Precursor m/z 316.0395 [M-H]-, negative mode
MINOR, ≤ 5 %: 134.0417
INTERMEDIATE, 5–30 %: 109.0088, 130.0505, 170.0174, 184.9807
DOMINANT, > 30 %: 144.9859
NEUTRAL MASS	317.0466
FORMULA	C13H13ClFNO5
FRAGMENTS	184.9807 C8H3ClFO2-, 170.0174 C8H6ClFN-, 144.9859 C6H3ClFO-, 130.0505 C5H8NO3-
RDBE	7
SMILES	O=C(O)C1CN(C(=O)COc2ccc(F)c(Cl)c2)CCO1
INSTRUMENT	Bruker timsTOF Pro 2
COLLISION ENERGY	40 eV
CCS	166.5
